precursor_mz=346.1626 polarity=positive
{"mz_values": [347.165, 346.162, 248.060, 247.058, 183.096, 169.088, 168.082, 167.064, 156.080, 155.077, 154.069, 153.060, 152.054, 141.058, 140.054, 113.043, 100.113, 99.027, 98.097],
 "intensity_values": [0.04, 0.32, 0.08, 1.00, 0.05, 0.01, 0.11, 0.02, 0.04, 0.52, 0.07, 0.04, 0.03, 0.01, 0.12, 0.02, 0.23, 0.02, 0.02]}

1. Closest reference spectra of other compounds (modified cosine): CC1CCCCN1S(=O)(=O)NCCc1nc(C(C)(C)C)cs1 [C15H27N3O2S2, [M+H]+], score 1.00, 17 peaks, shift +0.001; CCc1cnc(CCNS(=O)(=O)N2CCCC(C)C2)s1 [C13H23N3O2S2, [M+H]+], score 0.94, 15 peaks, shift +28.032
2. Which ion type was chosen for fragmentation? [M+H]+
3. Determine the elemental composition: C15H27N3O2S2
4. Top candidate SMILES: CC1CCCN(S(=O)(=O)NCCc2nc(C(C)(C)C)cs2)C1
5. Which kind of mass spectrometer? Bruker timsTOF Pro 2
6. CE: 20/40/60 eV combined
7. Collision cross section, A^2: 180.0
